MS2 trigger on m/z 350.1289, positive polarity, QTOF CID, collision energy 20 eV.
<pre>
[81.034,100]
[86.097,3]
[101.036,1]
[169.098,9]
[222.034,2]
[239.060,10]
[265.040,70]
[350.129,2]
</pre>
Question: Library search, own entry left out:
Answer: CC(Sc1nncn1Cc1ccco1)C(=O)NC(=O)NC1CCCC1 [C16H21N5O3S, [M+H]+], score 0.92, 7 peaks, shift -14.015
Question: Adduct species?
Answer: [M+H]+
Question: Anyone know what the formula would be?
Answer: C15H19N5O3S
Question: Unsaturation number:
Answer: 9
Question: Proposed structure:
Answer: O=C(CSc1nncn1Cc1ccco1)NC(=O)NC1CCCC1
